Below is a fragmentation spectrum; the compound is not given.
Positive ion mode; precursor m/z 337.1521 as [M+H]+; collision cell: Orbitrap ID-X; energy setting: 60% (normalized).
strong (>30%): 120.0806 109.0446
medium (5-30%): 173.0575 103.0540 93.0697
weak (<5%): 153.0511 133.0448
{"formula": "C18H19F3N2O", "smiles": "C(N)(CNC(=O)CC(c1ccccc1)C(F)(F)F)c1ccccc1"}
